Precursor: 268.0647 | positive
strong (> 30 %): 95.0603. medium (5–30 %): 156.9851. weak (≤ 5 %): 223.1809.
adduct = [M+H]+
candidate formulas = C12H11ClFN3O (-0.2 ppm), C9H14FNO5S (-0.9 ppm), C6H12F3NO7 (+3.1 ppm), C8H12F2N3O3P (-3.8 ppm); 13 CHNOPSFCl formulas within 5 ppm
formula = C12H11ClFN3O
fragments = 156.9851 C7H3ClFO+, 95.0603 C5H7N2+
smiles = Cn1ccc(CNC(=O)c2ccc(F)cc2Cl)n1
instrument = Orbitrap ID-X
collision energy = NCE 30%
